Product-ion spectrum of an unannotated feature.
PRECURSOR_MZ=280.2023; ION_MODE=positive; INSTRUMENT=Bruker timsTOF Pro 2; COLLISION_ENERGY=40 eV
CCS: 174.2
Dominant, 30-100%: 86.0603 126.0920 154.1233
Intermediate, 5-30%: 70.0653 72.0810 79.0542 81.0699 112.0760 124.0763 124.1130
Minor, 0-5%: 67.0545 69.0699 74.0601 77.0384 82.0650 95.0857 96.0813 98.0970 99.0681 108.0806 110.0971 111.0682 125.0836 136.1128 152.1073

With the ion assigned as [M+H]+, the free molecule has mass 280.2023 - 1.0073 = 279.1950.
Formula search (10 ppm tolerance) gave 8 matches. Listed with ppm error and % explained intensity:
C8H25N9S -1.2 ppm, 80%
C15H25N3O2 +1.2 ppm, 100%
C12H26FN3O3 -2.9 ppm, 40%
C8H22FN9O +6.8 ppm, 94%
Note: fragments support C15H25N3O2 best. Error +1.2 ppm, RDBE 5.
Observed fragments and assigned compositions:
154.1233 C9H16NO+, loss of C6H10N2O
126.0920 C7H12NO+, loss of C8H14N2O
124.1130 C8H14N+, loss of C7H12N2O2
112.0760 C6H10NO+, loss of C9H16N2O
86.0603 C4H8NO+, loss of C11H18N2O
81.0699 C6H9+, loss of C9H17N3O2
79.0542 C6H7+, loss of C9H19N3O2
72.0810 C4H10N+, loss of C11H16N2O2
70.0653 C4H8N+, loss of C11H18N2O2
Which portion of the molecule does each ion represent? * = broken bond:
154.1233 *CN1CCOC(C2CCC2)C1
86.0603 *C1CN(*)CCO1
81.0699 *CC(*)C1CCC1
79.0542 *CC(*)C1CCC1
Structure: CC(C)(C)c1nc(CN2CCOC(C3CCC3)C2)no1 (C15H25N3O2).
